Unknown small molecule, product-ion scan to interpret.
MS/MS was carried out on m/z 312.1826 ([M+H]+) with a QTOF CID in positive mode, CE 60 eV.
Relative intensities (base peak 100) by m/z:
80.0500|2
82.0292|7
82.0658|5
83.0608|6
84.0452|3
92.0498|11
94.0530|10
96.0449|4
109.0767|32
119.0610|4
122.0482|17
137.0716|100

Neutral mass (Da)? 311.1746. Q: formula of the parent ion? C17H22N5O+. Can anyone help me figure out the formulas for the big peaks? 137.0716 C7H9N2O+; 109.0767 C6H9N2+; 92.0498 C6H6N+. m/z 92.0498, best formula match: C6H6N+. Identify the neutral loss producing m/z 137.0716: C10H13N3. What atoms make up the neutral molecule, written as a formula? C17H21N5O. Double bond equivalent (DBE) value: 10. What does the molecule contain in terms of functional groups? amide, benzene ring, imidazole, pyrazole. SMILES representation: CCc1nn(C)cc1C(=O)Nc1nc2cc(C)ccc2n1CC. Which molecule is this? 3-ethyl-N-(1-ethyl-5-methyl-1H-1,3-benzodiazol-2-yl)-1-methyl-1H-pyrazole-4-carboxamide.
